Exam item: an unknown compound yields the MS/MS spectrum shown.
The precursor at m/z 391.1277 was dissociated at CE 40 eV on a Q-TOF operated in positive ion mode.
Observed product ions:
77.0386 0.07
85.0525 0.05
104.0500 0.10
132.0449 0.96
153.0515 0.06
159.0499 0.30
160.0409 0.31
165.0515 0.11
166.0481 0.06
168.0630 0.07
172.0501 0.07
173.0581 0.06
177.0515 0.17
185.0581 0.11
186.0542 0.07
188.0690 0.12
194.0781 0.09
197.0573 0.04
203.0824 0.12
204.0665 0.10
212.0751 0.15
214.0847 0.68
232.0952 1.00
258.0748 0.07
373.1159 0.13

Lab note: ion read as [M+H]+, so M = 391.1277 - 1.0073 = 390.1204 Da.
Elemental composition C20H17F3N2O3 (+3.3 ppm, RDBE 12), picked from 153 formulas within 10 ppm.
Interpretation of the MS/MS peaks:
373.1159 C20H16F3N2O2+, loss of water (H2O)
232.0952 C11H13F3NO+, loss of C9H5NO2
214.0847 C11H11F3N+, loss of C9H7NO3
188.0690 C9H9F3N+, loss of C11H9NO3
185.0581 C10H8F3+, loss of C10H10N2O3
177.0515 C11H7F2+, loss of C9H11FN2O3
132.0449 C8H6NO+, loss of C12H12F3NO2
In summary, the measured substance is O=C(Cc1noc2ccccc12)N1CCOC(c2cccc(C(F)(F)F)c2)C1, of composition C20H17F3N2O3.
